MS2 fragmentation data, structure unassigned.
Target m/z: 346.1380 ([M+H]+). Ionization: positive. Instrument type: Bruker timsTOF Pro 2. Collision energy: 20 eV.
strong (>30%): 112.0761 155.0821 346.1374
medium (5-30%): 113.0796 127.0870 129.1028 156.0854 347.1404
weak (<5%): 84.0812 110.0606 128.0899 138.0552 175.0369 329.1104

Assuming [M+H]+, what neutral mass results? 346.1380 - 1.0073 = 345.1307 Da.
Accurate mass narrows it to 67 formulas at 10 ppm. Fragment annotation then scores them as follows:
C15H18F3N3O3 +2.0 ppm, 88%
C15H21F2N3O2S -4.4 ppm, 90%
C11H25FN3O4PS +5.7 ppm, 91%
Coverage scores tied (C15H18F3N3O3, C11H25FN3O4PS); formula set to C15H18F3N3O3 (+2.0 ppm, RDBE 7).
Fragment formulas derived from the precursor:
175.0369 C8H6F3O+, loss of C7H13N3O2
155.0821 C7H11N2O2+, loss of C8H8F3NO
129.1028 C6H13N2O+, loss of C9H6F3NO2
127.0870 C6H11N2O+, loss of C9H8F3NO2
112.0761 C6H10NO+, loss of C9H9F3N2O2
110.0606 C6H8NO+, loss of C9H11F3N2O2
84.0812 C5H10N+, loss of C10H9F3N2O3; tetrahydropyridinium (piperidine type)
Observed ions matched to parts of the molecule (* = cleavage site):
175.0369 *Cc1ccccc1OC(F)(F)F
155.0821 *C(=O)N1CCC(C(N)=O)CC1
129.1028 *N1CCC(C(N)=O)CC1
127.0870 *N1CCC(C(N)=O)CC1
The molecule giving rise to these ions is N(Cc1ccccc1OC(F)(F)F)C(=O)N1CCC(C(N)=O)CC1 (C15H18F3N3O3).
